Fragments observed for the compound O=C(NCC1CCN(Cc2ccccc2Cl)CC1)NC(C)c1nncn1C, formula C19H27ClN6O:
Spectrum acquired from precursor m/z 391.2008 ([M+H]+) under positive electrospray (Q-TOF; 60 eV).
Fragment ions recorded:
- tall [over 30%]: 84.055 [C3H6N3+] 110.072 [C5H8N3+] 125.016 [C7H6Cl+]
- medium [5 to 30%]: 89.038 [C7H5+] 153.077 [C6H9N4O+]
- short [up to 5%]: 98.998
